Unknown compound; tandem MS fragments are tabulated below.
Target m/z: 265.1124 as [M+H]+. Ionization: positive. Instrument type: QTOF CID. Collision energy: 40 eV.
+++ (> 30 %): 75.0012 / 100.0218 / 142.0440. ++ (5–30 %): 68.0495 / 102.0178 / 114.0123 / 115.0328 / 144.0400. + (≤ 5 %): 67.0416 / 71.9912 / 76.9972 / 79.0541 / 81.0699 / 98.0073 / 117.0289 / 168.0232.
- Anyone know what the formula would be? C12H16N4OS
- Deduced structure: C=C1CC(CNC(=O)Nc2nc(C3CC3)ns2)C1
- Identified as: 1-(3-cyclopropyl-1,2,4-thiadiazol-5-yl)-3-[(3-methylidenecyclobutyl)methyl]urea
